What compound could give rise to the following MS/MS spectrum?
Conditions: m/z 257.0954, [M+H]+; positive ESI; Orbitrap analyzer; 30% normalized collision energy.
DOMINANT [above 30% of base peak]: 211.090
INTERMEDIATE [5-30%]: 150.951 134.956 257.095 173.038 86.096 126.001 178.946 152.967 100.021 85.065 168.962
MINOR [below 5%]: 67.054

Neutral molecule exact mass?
256.0882
Which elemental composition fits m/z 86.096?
C5H12N+
What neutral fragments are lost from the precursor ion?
CH2O2 (formic acid (or H2O + CO)) to 211.090
Best-fit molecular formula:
C11H16N2O3S
Candidate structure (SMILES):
C(=O)(O)C(NC(=O)c1scnc1C)C(C)(C)C
